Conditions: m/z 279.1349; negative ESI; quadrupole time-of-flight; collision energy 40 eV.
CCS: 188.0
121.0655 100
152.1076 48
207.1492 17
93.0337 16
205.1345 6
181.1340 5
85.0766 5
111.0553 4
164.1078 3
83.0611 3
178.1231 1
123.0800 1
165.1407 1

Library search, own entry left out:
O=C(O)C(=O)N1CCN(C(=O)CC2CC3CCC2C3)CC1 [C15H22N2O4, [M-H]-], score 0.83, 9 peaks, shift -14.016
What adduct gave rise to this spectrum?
[M-H]-
Formula:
C14H20N2O4
Which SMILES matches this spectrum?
O=C(O)C(=O)N1CCN(C(=O)CC2=CCCCC2)CC1
